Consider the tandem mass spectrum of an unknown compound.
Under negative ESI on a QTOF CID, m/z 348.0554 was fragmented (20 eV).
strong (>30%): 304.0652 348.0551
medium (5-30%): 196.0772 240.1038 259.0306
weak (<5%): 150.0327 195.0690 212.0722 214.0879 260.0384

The [M-H]- assignment implies a neutral mass of 348.0554 + 1.0073 = 349.0627 Da.
Considering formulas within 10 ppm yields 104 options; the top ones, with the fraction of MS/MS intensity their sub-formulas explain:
C16H15NO6S +1.9 ppm, 100%
C17H17ClNO3P -2.2 ppm, 100%
C18H17Cl2NO2 -2.7 ppm, 100%
C16H15NO6S or C18H17Cl2NO2? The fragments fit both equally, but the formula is C16H15NO6S (+1.9 ppm, RDBE 10).
Fragments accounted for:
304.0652 C15H14NO4S-, loss of carbon dioxide (CO2)
260.0384 C13H10NO3S-, loss of C3H4O3
Spectrum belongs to 2-(2,3-dihydro-1,4-benzodioxine-5-sulfonamido)-6-methylbenzoic acid (C16H15NO6S); structure given as c1cc2c(c(S(=O)(=O)Nc3cccc(C)c3C(=O)O)c1)OCCO2.
